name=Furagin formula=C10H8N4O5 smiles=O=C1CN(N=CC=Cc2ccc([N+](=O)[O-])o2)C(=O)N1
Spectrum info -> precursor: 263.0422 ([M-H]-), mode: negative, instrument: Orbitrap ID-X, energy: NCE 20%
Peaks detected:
41.9980 (100, CNO-), 45.9929 (9, NO2-), 99.0194 (9, C3H3N2O2-), 134.0241 (2, C7H4NO2-), 173.0349 (3, C9H5N2O2-), 178.0250 (5, C7H4N3O3-), 220.0355 (3, C9H6N3O4-), 263.0412 (29, C10H7N4O5-)
